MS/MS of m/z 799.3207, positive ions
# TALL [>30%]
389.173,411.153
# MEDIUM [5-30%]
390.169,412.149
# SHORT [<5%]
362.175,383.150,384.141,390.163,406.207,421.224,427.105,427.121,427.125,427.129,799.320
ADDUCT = [2M+Na]+
NEUTRAL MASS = 388.1648
FORMULA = C21H20N6O2
PRECURSOR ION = C42H40N12NaO4+
INSTRUMENT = Bruker timsTOF Pro 2
COLLISION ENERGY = 20 eV
CCS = 267.6
